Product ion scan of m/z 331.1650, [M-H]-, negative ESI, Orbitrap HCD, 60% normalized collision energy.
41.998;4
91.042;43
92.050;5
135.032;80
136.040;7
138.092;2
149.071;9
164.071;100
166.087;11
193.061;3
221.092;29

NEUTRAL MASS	332.1736
FORMULA	C18H24N2O4
FRAGMENTS	164.071 C9H10NO2-, 135.032 C7H5NO2-, 91.042 C6H5N-
DIAGNOSTIC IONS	41.998 = cyanate
SMILES	CCOC(=O)c1cccc(NC(=O)CNC(=O)C2CCCCC2)c1
